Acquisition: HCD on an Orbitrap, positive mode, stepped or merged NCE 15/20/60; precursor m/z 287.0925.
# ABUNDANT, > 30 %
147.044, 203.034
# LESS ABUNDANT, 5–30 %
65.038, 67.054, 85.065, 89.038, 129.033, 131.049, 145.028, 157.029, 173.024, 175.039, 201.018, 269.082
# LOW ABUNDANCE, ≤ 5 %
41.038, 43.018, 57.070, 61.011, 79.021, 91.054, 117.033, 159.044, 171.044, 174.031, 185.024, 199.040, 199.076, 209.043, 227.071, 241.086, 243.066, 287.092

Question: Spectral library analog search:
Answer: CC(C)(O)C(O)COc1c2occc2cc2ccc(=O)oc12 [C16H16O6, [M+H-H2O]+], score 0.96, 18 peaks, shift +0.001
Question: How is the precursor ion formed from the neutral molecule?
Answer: [M+H]+
Question: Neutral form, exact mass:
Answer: 286.0841
Question: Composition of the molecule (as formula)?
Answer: C16H14O5
Question: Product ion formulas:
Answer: 203.034 C11H7O4+; 85.065 C5H9O+; 67.054 C5H7+
Question: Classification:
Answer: Furanocoumarins
Question: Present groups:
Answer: benzene ring, furan, epoxide
Question: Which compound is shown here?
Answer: Heraclenin
Question: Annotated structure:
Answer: CC1(C)OC1COc1c2occc2cc2ccc(=O)oc12
